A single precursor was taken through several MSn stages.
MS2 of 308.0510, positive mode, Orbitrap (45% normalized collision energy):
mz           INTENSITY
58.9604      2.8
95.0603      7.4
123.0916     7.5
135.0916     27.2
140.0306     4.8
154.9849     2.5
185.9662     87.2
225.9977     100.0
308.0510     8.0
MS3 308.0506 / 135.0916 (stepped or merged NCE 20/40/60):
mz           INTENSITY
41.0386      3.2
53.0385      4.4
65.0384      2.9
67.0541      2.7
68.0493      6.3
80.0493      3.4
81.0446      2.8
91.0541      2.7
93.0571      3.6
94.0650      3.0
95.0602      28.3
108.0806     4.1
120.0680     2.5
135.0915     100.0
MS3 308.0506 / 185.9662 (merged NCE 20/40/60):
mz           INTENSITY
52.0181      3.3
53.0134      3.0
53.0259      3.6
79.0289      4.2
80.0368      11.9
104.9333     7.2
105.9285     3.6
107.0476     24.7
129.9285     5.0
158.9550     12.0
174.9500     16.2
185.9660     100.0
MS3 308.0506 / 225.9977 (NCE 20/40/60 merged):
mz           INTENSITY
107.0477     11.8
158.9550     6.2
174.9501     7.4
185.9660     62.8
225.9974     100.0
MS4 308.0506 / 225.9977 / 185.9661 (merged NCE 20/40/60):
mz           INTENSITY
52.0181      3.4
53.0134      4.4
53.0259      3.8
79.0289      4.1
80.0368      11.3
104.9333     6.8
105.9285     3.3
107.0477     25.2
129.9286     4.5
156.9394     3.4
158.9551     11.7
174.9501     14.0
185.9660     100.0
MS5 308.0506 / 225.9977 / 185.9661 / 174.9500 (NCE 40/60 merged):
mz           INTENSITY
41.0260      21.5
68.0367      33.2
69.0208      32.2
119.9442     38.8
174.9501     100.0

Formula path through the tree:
C12H15BrN5+, minus C4H4BrN3 gives C8H11N2+
C12H15BrN5+, minus C7H10N2 gives C5H5BrN3+
C12H15BrN5+, minus C4H6N2 gives C8H9BrN3+, minus C3H4 gives C5H5BrN3+
ADDUCT: [M+H]+
FORMULA: C12H14BrN5
NAME: 5-bromo-2-{3-[(4-methyl-1H-pyrazol-1-yl)methyl]azetidin-1-yl}pyrimidine
SMILES: Cc1cnn(CC2CN(c3ncc(Br)cn3)C2)c1
